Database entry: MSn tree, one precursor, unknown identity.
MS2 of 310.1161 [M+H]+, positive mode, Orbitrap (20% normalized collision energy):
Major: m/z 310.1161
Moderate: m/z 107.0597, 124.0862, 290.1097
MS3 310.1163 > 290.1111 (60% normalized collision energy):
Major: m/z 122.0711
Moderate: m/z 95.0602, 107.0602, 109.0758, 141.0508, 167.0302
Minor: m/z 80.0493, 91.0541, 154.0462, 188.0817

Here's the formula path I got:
C15H15F3N3O+ -(FH)-> C15H14F2N3O+
FORMULA	C15H14F3N3O
SMILES	O=C(Cc1cccc(C(F)(F)F)c1)N1CCc2nc[nH]c2C1
NAME	1-{1H,4H,5H,6H,7H-IMIDAZO[4,5-C]PYRIDIN-5-YL}-2-[3-(TRIFLUOROMETHYL)PHENYL]ETHAN-1-ONE
